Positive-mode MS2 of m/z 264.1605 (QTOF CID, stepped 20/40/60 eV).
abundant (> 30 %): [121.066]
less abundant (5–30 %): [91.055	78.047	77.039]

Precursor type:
[M+H]+
Ion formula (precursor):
C15H22NO3+
Determine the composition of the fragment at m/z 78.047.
C6H6+
Interpret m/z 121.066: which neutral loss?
C7H13NO2
Give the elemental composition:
C15H21NO3
Functional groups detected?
amide; methoxy; benzene ring
Structure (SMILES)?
C1COC(C(=O)N(C)Cc2ccc(OC)cc2)C1C
